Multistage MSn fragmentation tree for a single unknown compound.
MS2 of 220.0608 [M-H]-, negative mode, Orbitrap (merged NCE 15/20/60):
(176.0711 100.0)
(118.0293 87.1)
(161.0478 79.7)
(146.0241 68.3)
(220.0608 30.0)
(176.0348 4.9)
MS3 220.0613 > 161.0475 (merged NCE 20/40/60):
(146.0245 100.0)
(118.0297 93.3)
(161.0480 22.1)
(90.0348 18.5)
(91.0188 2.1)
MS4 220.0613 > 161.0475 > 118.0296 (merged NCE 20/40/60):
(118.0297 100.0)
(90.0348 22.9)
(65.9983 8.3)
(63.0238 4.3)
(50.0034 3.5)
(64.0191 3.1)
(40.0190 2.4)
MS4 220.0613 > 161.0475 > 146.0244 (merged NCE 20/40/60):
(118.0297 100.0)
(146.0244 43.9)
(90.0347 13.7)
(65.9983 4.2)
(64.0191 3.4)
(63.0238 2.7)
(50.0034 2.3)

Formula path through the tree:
C11H10NO4- -(C2H3O2)-> C9H7NO2- -(C2H3O)-> C7H4NO-
C11H10NO4- -(C2H3O2)-> C9H7NO2- -(CH3)-> C8H4NO2-
{"formula": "C11H11NO4", "name": "5,7-dimethoxy-1H-indole-2-carboxylic Acid", "smiles": "COc1cc(OC)c2[nH]c(C(=O)O)cc2c1"}
